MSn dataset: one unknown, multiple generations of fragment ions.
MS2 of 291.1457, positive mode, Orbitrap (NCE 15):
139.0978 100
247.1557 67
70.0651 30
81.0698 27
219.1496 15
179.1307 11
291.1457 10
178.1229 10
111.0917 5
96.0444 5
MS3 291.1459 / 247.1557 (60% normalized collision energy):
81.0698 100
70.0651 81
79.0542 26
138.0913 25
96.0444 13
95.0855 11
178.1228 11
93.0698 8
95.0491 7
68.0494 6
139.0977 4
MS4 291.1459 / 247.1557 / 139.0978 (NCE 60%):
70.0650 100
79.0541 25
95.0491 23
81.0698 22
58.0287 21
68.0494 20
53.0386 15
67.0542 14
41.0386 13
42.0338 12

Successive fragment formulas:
C14H19N4O3+, minus CO2 gives C13H19N4O+, minus C7H8O gives C6H11N4+
Q: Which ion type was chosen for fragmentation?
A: [M+H]+
Q: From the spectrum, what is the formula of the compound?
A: C14H18N4O3
Q: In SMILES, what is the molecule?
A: O=C(O)c1cn(C2CCN(C(=O)C3CC=CCC3)C2)nn1
